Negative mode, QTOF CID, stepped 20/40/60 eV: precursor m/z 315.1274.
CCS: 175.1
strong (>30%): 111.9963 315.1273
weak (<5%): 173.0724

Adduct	[M-H]-
Neutral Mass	316.1342
Candidate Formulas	C18H21ClN2O (+1.4 ppm), C8H22ClFN8S (-4.4 ppm), C9H14F2N10O (+8.4 ppm); 47 CHNOPSFCl formulas within 10 ppm
Formula	C18H21ClN2O
Precursor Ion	C18H20ClN2O-
Groups	amide, benzene ring, pyridine, aryl chloride
Smiles	CC(C)(C)C(Cc1ccccc1)NC(=O)c1ccncc1Cl
Name	3-chloro-N-(3,3-dimethyl-1-phenylbutan-2-yl)pyridine-4-carboxamide
